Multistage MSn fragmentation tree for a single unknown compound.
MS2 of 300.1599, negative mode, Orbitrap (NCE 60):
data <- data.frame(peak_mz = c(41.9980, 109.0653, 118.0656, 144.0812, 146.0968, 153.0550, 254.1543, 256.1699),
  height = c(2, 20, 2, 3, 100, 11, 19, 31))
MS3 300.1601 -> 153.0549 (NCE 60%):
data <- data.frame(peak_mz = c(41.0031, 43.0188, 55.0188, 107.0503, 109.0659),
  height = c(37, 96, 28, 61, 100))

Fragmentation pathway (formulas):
C18H22NO3- -(C10H13N)-> C8H9O3-
Question: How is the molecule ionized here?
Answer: [M-H]-
Question: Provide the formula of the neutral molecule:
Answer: C18H23NO3
Question: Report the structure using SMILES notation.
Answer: O=C(O)C1CCCCC1C(=O)Nc1ccc2c(c1)CCCC2
